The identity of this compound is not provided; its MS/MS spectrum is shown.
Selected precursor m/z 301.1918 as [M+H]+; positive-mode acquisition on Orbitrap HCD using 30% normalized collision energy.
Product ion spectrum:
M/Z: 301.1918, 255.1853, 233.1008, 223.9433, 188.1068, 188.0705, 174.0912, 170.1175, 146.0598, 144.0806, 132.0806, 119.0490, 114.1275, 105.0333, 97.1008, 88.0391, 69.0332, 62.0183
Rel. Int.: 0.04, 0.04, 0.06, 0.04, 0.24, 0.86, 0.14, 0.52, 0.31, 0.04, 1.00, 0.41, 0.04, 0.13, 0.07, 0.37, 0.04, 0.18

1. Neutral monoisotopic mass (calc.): 300.1838
2. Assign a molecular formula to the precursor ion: C18H25N2O2+
3. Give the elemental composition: C18H24N2O2
4. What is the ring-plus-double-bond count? 8
5. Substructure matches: carboxylic acid, secondary amine, benzene ring, indole
6. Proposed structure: O=C(O)C(Cc1c[nH]c2ccccc12)NCC1CCCCC1
7. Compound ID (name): N-(cyclohexylmethyl)tryptophan
